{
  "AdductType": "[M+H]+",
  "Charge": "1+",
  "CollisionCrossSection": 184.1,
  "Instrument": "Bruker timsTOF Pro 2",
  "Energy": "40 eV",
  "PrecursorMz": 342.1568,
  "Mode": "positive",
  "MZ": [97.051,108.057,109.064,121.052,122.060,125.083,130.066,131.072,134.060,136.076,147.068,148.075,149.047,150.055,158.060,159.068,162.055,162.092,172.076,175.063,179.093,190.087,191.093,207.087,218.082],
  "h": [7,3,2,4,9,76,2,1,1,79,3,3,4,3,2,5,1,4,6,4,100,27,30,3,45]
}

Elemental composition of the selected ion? C17H20N5O3+. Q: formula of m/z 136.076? C8H10NO+. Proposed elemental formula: C17H19N5O3. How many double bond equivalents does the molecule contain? 11. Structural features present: amide, lactam, methoxy, benzene ring. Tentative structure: COc1ccc(N2CC(C(=O)N3CCCn4ncnc43)CC2=O)cc1. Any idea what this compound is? 1-(4-methoxyphenyl)-4-{4H,5H,6H,7H-[1,2,4]triazolo[1,5-a]pyrimidine-4-carbonyl}pyrrolidin-2-one.
